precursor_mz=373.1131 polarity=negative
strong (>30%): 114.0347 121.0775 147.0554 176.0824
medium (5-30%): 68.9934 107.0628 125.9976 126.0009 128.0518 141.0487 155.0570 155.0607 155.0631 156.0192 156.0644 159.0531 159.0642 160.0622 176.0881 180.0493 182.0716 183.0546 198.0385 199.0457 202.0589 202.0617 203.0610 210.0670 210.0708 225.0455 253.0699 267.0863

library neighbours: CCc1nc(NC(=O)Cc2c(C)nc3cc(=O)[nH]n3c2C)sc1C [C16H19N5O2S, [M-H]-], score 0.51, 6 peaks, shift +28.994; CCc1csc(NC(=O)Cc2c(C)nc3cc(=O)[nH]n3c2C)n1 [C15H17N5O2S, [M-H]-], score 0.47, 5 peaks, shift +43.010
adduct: [M-H]-
candidate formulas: C10H23N4O9P (+0.3 ppm), C15H17F3N4O4 (+0.5 ppm), C21H18N4OS (+0.7 ppm), C16H21F2N2O4P (-0.9 ppm), C17H20F2O7 (+7.1 ppm); 117 CHNOPSFCl formulas within 10 ppm
formula: C15H17F3N4O4
precursor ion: C15H16F3N4O4-
smiles: COC(=O)C(CC(F)(F)F)NC(=O)Cc1c(C)nc2cc(=O)[nH]n2c1C
instrument: Bruker timsTOF Pro 2
collision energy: 60 eV
ccs: 180.7
